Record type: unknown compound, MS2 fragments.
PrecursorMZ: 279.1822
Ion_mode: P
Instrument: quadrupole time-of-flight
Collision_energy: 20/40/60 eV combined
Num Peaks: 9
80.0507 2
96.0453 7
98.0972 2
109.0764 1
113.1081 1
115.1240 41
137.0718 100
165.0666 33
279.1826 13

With [M+H]+ as the ion type, we get M = 279.1822 - 1.0073 = 278.1749.
We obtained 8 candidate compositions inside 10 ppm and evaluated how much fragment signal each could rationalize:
C11H23FN4O3 -1.8 ppm, 24%
C14H22N4O2 +2.3 ppm, 100%
C12H27N2O3P -3.6 ppm, 23%
C9H23ClN8 +5.4 ppm, 95%
C14H22N4O2 accounts for m/z 96.0453 as C5H6NO+, something the runner-up C9H23ClN8 cannot do.
best_formula=C14H22N4O2 ppm_error=+2.3 rdbe=6
Fragments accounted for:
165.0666 C8H9N2O2+, loss of C6H14N2
137.0718 C7H9N2O+, loss of C7H14N2O
115.1240 C6H15N2+, loss of C8H8N2O2
96.0453 C5H6NO+, loss of C9H17N3O
Annotated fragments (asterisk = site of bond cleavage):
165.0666 *C(=O)Cc1c(C)nc(C)[nH]c1=O
137.0718 *Cc1c(C)nc(C)[nH]c1=O
115.1240 *N1CCN(C)CC1C
What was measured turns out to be Cc1nc(C)c(CC(=O)N2CCN(C)CC2C)c(=O)[nH]1, i.e. C14H22N4O2.
